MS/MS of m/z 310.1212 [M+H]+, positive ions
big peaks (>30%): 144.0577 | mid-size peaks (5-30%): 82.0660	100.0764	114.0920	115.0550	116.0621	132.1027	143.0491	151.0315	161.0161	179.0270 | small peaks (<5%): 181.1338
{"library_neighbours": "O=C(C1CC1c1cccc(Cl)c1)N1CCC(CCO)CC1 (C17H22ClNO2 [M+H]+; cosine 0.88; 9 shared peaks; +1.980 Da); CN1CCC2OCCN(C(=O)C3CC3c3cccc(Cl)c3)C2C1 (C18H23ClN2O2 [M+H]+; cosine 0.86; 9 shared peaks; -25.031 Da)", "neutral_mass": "309.1132", "formula": "C16H20ClNO3", "fragments": "132.1027 C6H14NO2+, 116.0621 C9H8+, 115.0550 C9H7+", "smiles": "COC1CC(CO)N(C(=O)C2CC2c2cccc(Cl)c2)C1", "instrument": "Bruker timsTOF Pro 2", "collision_energy": "40 eV", "ccs": "174.4"}
